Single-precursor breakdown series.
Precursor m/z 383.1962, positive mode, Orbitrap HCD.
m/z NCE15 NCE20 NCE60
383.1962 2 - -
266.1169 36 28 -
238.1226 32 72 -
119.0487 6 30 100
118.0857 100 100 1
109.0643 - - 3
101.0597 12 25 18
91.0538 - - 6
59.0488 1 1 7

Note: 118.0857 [C5H12NO2+] is the top peak at low CE, replaced by 119.0487 [C8H7O+] once the energy is high.
ADDUCT	[M+H]+
FRAGMENTS	266.1169 C17H16NO2+, 238.1226 C16H16NO+, 119.0487 C8H7O+, 118.0857 C5H12NO2+, 101.0597 C5H9O2+
FORMULA	C22H26N2O4
SMILES	COC(=O)CCCNC(=O)C(Cc1ccccc1)NC(=O)c1ccc(C)cc1
